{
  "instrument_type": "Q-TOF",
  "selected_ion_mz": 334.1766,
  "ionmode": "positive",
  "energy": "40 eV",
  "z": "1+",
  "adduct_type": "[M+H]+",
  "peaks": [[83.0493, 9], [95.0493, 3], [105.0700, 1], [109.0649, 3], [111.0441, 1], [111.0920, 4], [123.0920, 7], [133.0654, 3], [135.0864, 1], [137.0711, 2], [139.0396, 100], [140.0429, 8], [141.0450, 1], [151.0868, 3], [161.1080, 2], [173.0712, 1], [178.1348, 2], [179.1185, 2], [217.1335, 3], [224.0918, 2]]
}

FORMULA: C17H23N3O4
RDBE: 8
SMILES: Cc1cc(CO)oc1C(=O)NC1CCOC1c1c(C)nn(C)c1C
NAME: 5-(hydroxymethyl)-3-methyl-N-[(2R,3S)-2-(1,3,5-trimethyl-1H-pyrazol-4-yl)oxolan-3-yl]furan-2-carboxamide
